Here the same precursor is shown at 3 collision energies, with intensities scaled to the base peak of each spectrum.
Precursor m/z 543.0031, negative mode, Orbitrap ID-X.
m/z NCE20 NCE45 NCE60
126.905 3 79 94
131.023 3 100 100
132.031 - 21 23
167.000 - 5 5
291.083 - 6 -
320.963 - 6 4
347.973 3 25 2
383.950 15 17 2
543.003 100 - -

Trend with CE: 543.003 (C18H17ClIN6O4-) dominant early, 131.023 (C4H5NO4-) dominant late.
Selected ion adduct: [M-H]-. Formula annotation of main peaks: 132.031 C5H2N5-, 131.023 C4H5NO4-, 126.905 I-. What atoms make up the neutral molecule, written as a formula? C18H18ClIN6O4. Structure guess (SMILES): CNC(=O)C1OC(n2cnc3c(NCc4cccc(I)c4)nc(Cl)nc32)C(O)C1O. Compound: 2-Cl-IB-Meca.
